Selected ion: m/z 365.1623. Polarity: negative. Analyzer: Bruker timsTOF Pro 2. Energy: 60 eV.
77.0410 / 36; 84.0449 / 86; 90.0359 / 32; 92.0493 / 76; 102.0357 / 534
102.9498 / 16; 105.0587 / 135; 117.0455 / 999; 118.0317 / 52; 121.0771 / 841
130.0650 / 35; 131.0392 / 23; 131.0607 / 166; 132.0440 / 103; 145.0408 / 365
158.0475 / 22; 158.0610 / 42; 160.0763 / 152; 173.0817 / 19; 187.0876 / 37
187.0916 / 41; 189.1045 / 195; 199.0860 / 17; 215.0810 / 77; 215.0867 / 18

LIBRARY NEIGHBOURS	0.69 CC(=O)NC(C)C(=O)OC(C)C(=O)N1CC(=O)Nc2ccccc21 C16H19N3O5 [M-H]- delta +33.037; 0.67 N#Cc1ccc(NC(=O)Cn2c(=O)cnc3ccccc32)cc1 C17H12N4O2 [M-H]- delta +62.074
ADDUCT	[M-H]-
FORMULA	C20H22N4O3
FRAGMENTS	121.0771 C7H9N2-, 117.0455 C7H5N2-, 102.0357 C7H4N-
SMILES	NC(=O)c1ccccc1NCC(=O)NCc1cccc(NC(=O)C2CC2)c1
